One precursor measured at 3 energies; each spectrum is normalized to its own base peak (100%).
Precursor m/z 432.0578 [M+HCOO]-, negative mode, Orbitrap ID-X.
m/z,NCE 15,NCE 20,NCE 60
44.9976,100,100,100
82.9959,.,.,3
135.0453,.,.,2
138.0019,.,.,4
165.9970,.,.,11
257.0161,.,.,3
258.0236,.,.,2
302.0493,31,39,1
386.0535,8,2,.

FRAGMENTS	302.0493 C15H12NO4S-; 165.9970 C7H4NO2S-
FORMULA	C19H17NO4S2
SMILES	O=C(NCC(O)(c1ccsc1)c1cccs1)c1cccc2c1OCCO2
